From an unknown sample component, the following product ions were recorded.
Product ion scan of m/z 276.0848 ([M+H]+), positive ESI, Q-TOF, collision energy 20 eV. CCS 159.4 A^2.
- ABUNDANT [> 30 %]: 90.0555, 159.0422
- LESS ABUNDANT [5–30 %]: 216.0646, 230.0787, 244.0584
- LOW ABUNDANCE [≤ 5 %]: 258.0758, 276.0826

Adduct [M+H]+ -> M = 276.0848 - 1.0073 = 275.0775 Da
29 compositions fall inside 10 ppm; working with C12H12F3NO3 (+2.2 ppm; RDBE 6).
Product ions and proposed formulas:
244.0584 C11H9F3NO2+, loss of methanol (CH4O)
230.0787 C11H11F3NO+, loss of formic acid (or H2O + CO) (CH2O2)
216.0646 C12H10NO3+, loss of F3H3
159.0422 C8H6F3+, loss of C4H7NO3
90.0555 C3H8NO2+, loss of C9H5F3O
Solution: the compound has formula C12H12F3NO3 and SMILES COC(=O)CNC(=O)Cc1ccc(C(F)(F)F)cc1.
